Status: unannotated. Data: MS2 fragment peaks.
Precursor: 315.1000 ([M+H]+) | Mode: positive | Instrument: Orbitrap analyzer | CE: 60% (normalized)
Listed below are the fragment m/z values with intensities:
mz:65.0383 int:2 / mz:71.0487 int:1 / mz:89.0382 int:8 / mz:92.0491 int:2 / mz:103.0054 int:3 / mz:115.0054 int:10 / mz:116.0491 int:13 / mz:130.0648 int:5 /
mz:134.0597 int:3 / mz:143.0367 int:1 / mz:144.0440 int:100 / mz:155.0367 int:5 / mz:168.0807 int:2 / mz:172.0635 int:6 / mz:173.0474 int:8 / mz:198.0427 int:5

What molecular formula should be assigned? C16H15ClN4O. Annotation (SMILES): O=C(c1cc2ccccc2[nH]1)N1CC(Cn2cc(Cl)cn2)C1.
